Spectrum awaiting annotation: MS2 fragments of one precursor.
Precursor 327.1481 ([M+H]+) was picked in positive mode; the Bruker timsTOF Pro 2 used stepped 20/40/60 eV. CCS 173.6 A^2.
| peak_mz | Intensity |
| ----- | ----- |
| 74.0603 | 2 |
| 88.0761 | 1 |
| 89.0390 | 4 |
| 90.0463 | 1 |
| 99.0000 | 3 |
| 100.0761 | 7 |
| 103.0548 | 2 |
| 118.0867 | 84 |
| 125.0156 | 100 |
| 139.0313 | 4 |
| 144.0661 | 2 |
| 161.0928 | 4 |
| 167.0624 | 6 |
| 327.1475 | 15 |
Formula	C16H23ClN2O3
Smiles	CC(C)C(NC(=O)N1CCOC(CO)C1)c1ccccc1Cl
Name	N-[1-(2-chlorophenyl)-2-methylpropyl]-2-(hydroxymethyl)morpholine-4-carboxamide
